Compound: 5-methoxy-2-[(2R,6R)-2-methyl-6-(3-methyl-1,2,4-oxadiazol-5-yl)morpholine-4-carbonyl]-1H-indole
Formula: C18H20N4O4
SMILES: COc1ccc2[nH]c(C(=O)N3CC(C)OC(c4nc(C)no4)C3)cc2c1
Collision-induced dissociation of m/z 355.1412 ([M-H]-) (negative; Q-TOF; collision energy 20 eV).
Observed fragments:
Large [30-100%]: 125.0359 [C5H5N2O2-], 229.0988 [C13H13N2O2-]. Medium [5-30%]: 214.0742 [C12H10N2O2-], 355.1430 [C18H19N4O4-].
CCS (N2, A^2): 194.0
